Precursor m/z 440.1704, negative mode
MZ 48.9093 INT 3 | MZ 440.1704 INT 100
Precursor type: [M-H]-
Best-fit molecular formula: C23H22F3N5O
Instrument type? Orbitrap ID-X
Energy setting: NCE 20%
